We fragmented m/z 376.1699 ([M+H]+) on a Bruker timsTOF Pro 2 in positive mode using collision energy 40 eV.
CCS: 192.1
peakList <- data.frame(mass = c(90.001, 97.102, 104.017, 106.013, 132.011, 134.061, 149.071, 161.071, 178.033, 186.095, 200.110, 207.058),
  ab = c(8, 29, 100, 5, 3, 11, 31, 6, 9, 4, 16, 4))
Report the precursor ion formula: C19H26N3O3S+
Which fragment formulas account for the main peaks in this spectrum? 149.071 C8H9N2O+; 104.017 C3H6NOS+; 97.102 C7H13+
Precursor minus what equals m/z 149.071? C11H17NO2S
What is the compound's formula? C19H25N3O3S
What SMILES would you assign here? S(CC(=O)NC1CCCCC1C)Cc1nc(-c2cccc(OC)c2)no1
What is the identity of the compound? 2-({[3-(3-methoxyphenyl)-1,2,4-oxadiazol-5-yl]methyl}sulfanyl)-N-(2-methylcyclohexyl)acetamide
